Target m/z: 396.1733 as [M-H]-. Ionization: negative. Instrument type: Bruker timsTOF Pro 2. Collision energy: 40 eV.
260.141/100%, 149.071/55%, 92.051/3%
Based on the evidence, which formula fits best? C22H24FN3O3. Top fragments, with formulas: 260.141 C14H18N3O2-, 149.071 C8H9N2O-. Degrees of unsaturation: 12. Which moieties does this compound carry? amide; benzene ring; piperidine; aryl fluoride. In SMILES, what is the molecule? C(=O)(NC)c1cccc(NC(=O)C2CCCN(C(=O)Cc3ccc(F)cc3)C2)c1.
